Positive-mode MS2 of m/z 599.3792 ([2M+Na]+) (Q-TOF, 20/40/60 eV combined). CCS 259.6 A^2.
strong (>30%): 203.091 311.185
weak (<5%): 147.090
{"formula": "C16H24N4O", "rdbe": "7", "smiles": "Cc1c(C(=O)N2CC(C3CC3)C2C2CC2)nnn1C(C)C"}
